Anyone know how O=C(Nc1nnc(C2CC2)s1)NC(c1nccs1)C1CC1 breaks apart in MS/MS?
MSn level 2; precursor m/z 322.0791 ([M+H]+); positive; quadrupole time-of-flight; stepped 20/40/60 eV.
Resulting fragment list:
69.009  7% / 123.014  19% C6H5NS+ / 125.017  7% C5H5N2S+ / 136.022  18% C7H6NS+ / 138.038  100% C7H8NS+ / 140.032  7% / 155.064  9% C7H11N2S+ / 168.023  56% C6H6N3OS+
